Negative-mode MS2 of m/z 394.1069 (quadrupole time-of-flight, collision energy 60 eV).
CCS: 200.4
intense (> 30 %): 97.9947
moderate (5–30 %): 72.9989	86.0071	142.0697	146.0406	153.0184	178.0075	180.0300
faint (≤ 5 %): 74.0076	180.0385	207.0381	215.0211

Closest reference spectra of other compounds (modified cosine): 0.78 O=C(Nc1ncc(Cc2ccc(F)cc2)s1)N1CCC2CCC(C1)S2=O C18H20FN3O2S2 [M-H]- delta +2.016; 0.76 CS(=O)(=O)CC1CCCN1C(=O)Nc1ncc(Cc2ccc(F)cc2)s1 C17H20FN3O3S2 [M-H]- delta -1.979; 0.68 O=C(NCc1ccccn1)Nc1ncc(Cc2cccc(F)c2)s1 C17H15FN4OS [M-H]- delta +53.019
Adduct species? [M-H]-
Which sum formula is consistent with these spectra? C18H22FN3O2S2
What's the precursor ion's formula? C18H21FN3O2S2-
Top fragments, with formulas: 207.0381 C10H8FN2S-; 142.0697 C7H12NS-; 97.9947 C3H2N2S-; 86.0071 C3H4NS-; 74.0076 C2H4NS-; 72.9989 C2H3NS-
Structural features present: urea; benzene ring; thiazole; aryl fluoride
Which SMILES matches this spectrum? CC1(C)CCN(C(=O)Nc2ncc(Cc3ccc(F)cc3)s2)CCS1=O
